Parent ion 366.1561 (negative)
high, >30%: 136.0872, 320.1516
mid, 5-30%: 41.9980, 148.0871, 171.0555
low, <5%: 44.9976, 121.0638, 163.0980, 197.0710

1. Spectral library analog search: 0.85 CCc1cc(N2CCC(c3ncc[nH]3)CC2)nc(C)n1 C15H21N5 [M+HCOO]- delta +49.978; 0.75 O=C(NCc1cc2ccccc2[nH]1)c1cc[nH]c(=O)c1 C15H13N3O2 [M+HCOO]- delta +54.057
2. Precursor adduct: [M+HCOO]-
3. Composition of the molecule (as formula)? C18H19N5O
4. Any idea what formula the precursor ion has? C19H20N5O3-
5. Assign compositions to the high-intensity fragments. 148.0871 C8H10N3-, 136.0872 C7H10N3-, 41.9980 CNO-
6. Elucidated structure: Cc1nc(C2CCN(C(=O)c3ccc4ncccc4c3)CC2)n[nH]1
7. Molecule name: 6-[4-(5-METHYL-4H-1,2,4-TRIAZOL-3-YL)PIPERIDINE-1-CARBONYL]QUINOLINE
8. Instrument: Orbitrap ID-X
9. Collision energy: stepped or merged NCE 15/20/60
